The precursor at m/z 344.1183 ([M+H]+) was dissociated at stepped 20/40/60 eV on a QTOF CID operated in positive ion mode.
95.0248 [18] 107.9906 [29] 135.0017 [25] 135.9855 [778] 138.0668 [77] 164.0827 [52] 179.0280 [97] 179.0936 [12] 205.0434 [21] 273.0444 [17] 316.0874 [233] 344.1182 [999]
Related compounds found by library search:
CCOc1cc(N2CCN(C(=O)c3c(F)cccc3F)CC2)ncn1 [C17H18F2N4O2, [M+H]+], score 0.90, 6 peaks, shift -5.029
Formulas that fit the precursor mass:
C16H17N5O2S (+2.1 ppm), C15H22ClN3O2S (-3.2 ppm), C8H13F4N9O2 (-5.3 ppm), C13H27ClNO3PS (-8.0 ppm), C21H17N3S (-9.6 ppm); 73 CHNOPSFCl formulas within 10 ppm
What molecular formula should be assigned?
C16H17N5O2S
Which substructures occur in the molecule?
amide, nitrile, piperazine, thiophene, pyrimidine
Top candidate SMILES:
c1(C(=O)N2CCN(c3nccc(OCC)n3)CC2)sccc1C#N
